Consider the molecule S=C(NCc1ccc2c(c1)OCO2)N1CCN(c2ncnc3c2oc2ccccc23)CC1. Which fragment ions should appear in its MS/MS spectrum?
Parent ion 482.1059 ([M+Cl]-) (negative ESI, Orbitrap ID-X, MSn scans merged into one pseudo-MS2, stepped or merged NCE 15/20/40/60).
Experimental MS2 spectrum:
184.0512, 26
197.0591, 3
253.1087, 57 C14H13N4O-
446.1278, 100 C23H20N5O3S-
